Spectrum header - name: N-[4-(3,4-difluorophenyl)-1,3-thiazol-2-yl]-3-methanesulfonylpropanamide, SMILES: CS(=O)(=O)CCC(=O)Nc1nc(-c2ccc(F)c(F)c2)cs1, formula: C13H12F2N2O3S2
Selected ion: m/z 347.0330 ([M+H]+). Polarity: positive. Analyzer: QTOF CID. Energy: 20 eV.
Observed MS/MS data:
>30%: 347.033 [C13H13F2N2O3S2+], 267.040 [C12H9F2N2OS+], 213.030
5-30%: 135.011 [C4H7O3S+]
Collision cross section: 173.3
